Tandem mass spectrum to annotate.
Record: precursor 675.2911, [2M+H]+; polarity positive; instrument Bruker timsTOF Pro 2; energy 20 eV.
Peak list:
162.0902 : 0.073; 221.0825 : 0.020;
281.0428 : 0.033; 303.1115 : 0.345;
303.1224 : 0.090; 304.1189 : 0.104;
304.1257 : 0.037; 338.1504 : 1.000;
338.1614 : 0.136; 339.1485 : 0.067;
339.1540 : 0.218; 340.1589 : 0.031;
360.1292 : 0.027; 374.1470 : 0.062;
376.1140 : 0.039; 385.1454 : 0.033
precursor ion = C38H39N6O6+
formula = C19H19N3O3
rdbe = 12
smiles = C(C)(Nc1ccc2c(c1)COC2)C(=O)N1CC(=O)Nc2ccccc21
name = 4-{2-[(1,3-dihydro-2-benzofuran-5-yl)amino]propanoyl}-1,2,3,4-tetrahydroquinoxalin-2-one
